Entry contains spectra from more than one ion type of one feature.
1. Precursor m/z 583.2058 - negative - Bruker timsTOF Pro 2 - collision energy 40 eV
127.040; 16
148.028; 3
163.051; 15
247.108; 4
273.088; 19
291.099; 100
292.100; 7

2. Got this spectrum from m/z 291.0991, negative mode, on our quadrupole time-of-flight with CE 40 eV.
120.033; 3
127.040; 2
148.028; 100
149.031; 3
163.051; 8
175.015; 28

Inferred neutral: 292.1065 from 583.2058 as [2M-H]-, 292.1064 from 291.0991 as [M-H]-
formula: C14H16N2O5
fragments: from the [2M-H]- precursor, 291.099 C14H15N2O5-, 273.088 C14H13N2O4-, 247.108 C13H15N2O3-, 163.051 C8H7N2O2-, 127.040 C6H7O3-
name: 2,2-dimethyl-3-[(3-methyl-2-oxo-2,3-dihydro-1,3-benzoxazol-6-yl)carbamoyl]propanoic acid
smiles: Cn1c(=O)oc2cc(NC(=O)CC(C)(C)C(=O)O)ccc21
